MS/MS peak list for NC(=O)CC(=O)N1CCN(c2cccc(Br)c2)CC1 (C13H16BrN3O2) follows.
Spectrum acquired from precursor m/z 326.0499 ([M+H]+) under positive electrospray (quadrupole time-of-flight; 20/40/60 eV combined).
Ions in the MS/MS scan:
big peaks, >30%: 132.0812, 241.0339, 267.0132, 326.0507
mid-size peaks, 5-30%: 117.0583, 118.0654, 119.0734, 130.0652, 154.9495, 181.9602, 188.0945, 197.9920, 224.0079, 225.0027, 238.0107, 239.0179, 309.0229
small peaks, <5%: 143.0731, 145.0879, 209.9918
Ion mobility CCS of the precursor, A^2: 165.0
